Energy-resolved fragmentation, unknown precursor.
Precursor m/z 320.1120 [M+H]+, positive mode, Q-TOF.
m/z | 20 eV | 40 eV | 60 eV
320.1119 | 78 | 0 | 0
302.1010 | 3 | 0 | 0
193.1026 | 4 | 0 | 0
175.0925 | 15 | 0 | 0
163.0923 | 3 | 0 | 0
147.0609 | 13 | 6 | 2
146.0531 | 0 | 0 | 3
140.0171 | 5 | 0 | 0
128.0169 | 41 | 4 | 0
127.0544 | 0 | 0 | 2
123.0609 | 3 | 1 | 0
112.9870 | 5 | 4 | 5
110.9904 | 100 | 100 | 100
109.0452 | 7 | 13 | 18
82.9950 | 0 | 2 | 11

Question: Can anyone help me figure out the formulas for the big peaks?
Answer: 175.0925 C12H12F+, 147.0609 C10H8F+, 128.0169 C5H6NOS+, 110.9904 C5H3OS+, 109.0452 C7H6F+, 82.9950 C4H3S+
Question: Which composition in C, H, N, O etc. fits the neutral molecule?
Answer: C17H18FNO2S
Question: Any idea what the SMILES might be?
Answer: O=C(NCC1(c2ccc(F)cc2)CCOCC1)c1cccs1
